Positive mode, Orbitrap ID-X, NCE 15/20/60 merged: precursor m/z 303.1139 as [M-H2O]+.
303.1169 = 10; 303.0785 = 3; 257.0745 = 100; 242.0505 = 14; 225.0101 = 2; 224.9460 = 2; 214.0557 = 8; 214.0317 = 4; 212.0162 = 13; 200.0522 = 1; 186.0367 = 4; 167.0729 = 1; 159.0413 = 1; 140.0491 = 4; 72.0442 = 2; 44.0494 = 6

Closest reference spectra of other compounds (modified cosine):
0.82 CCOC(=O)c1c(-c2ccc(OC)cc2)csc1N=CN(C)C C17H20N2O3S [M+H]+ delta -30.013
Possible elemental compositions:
C11H17F2N5O4 (+0.5 ppm), C14H19N5O2S (-2.9 ppm), C10H21F2NO8 (+4.6 ppm); 24 CHNOPSFCl formulas within 5 ppm
Predicted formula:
C14H19N5O2S
Which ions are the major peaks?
44.0494 C2H6N+
Molecular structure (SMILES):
COCc1nsc(N2CCC(COc3cnccn3)CC2)n1
